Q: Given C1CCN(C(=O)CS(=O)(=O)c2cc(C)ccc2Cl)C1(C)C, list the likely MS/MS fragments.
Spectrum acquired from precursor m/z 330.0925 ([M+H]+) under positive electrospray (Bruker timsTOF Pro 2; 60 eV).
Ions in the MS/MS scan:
- 153.022: 53
- 153.012: 20
- 125.016: 999
- 99.000: 184
- 90.047: 71
- 89.039: 239
- 84.081: 79
